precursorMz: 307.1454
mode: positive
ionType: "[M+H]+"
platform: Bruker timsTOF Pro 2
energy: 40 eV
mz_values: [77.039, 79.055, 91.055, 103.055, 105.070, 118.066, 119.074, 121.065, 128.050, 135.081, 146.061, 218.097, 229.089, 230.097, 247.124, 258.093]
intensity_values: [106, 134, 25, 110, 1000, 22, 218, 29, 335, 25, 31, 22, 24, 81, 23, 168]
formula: C19H18N2O2
rdbe: 12
smiles: COCc1cccc(CNC(=O)c2nccc3ccccc23)c1
